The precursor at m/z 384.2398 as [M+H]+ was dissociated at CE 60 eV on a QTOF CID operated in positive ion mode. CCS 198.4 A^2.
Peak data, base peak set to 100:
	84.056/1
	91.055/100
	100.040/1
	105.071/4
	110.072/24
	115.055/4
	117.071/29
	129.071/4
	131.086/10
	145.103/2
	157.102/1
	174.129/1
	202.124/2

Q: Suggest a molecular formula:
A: C21H29N5O2
Q: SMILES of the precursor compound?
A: COC1CC(c2nncn2C)N(C(=O)N2CCC(Cc3ccccc3)CC2)C1
Q: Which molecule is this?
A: 4-benzyl-1-[(2S,4R)-4-methoxy-2-(4-methyl-4H-1,2,4-triazol-3-yl)pyrrolidine-1-carbonyl]piperidine
